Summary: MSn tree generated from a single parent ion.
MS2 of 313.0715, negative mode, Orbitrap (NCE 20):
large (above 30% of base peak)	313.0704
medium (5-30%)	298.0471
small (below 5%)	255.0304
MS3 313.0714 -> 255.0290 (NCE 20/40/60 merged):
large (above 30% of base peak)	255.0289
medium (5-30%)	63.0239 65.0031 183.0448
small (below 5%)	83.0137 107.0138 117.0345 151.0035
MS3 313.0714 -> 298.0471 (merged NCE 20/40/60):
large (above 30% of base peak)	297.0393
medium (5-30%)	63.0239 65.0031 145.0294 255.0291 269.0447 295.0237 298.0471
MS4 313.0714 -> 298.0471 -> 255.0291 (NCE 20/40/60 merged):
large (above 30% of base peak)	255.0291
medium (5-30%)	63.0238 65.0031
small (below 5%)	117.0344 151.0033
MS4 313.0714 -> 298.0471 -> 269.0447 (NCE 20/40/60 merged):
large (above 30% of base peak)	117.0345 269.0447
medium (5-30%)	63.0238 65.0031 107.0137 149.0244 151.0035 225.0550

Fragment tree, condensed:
C17H13O6- -(C3H6O)-> C14H7O5-
C17H13O6- -(CH3)-> C16H10O6- -(C2H3O)-> C14H7O5-
C17H13O6- -(CH3)-> C16H10O6- -(CHO)-> C15H9O5-
{"adduct": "[M-H]-", "formula": "C17H14O6", "class": "Phenylpropanoids and polyketides > Flavonoids > O-methylated flavonoids", "np_class": "Shikimates and Phenylpropanoids; Flavonoids; Flavones", "smiles": "COc1ccc(-c2cc(=O)c3c(O)cc(O)cc3o2)cc1OC", "name": "4'-METHYLCHRYSOERIOL", "reported_from": "Artemisia ludoviciana, Artemisia frigida"}
